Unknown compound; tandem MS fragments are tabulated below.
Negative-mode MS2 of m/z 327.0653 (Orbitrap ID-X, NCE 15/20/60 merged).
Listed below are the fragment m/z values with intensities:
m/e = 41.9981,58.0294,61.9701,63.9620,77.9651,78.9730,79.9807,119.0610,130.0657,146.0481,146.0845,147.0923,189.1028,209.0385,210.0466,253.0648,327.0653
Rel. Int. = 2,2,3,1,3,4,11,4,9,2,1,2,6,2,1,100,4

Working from [M-H]-: M = 327.0653 + 1.0073 = 328.0726 Da.
How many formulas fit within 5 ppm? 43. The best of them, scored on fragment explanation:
C13H16N2O6S -1.0 ppm, 100%
C8H17ClN6O4S +1.6 ppm, 91%
C8H16F4N2O5S +3.0 ppm, 83%
C12H14FN4O4P -3.3 ppm, 84%
C13H14ClFN4O3 -3.9 ppm, 84%
m/z 130.0657 -> C9H8N- (from C13H16N2O6S); no match within C8H17ClN6O4S.
Top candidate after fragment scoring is C13H16N2O6S at -1.0 ppm with RDBE 7.
The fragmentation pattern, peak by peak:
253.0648 C11H13N2O3S-, loss of C2H2O3
130.0657 C9H8N-, loss of C4H7NO6S
79.9807 H2NO2S-, loss of C13H13NO4
78.9730 HNO2S-, loss of C13H14NO4
77.9651 NO2S-, loss of C13H15NO4
61.9701 NOS-, loss of C13H15NO5
Structure: CC(=O)N1CCCc2cc(S(=O)(=O)NOCC(=O)O)ccc21 (C13H16N2O6S).
